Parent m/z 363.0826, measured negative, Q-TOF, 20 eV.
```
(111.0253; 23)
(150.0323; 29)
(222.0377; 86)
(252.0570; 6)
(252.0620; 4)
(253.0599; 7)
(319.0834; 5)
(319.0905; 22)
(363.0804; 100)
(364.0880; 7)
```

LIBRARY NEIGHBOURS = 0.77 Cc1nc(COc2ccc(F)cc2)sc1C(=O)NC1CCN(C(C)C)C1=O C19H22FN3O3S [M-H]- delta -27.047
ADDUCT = [M-H]-
NEUTRAL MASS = 364.0893
CANDIDATE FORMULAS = C10H17FN8O2S2 (-0.3 ppm), C17H17FN2O4S (+1.6 ppm), C19H19Cl2FN2 (-2.9 ppm), C12H24Cl2FN2O3P (+3.6 ppm), C18H8N10 (-9.5 ppm); 139 CHNOPSFCl formulas within 10 ppm
FORMULA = C17H17FN2O4S
PRECURSOR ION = C17H16FN2O4S-
NEUTRAL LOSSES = CO2 (carbon dioxide) to 319.0905
SMILES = C1C(C(=O)O)CCN1C(=O)c1sc(COc2ccc(F)cc2)nc1C
